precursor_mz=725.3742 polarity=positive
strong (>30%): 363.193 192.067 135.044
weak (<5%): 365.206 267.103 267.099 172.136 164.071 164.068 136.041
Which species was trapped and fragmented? [2M+H]+. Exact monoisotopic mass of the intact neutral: 362.1842. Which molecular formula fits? C19H26N2O5. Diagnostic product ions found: 135.044 = methylenedioxybenzyl or methoxybenzoyl. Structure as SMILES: COc1ccc(C(=O)NCC(=O)OCC(=O)NC2CCCCC2C)cc1. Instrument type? Bruker timsTOF Pro 2. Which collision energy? stepped 20/40/60 eV. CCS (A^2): 289.8.
